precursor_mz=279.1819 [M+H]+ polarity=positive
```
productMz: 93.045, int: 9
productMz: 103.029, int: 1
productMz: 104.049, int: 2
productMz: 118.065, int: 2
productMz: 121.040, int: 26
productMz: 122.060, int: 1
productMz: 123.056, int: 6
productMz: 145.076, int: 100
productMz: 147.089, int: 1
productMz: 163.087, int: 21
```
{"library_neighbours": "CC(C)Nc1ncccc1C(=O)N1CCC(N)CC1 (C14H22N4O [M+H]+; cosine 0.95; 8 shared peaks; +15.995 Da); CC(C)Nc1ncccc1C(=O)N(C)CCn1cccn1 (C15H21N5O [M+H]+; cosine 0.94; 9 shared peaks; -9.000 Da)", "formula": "C14H22N4O2", "precursor_ion": "C14H23N4O2+", "smiles": "CC(C)Nc1ncccc1C(=O)N(CC(N)=O)C(C)C", "instrument": "Bruker timsTOF Pro 2", "collision_energy": "40 eV", "ccs": "163.6"}
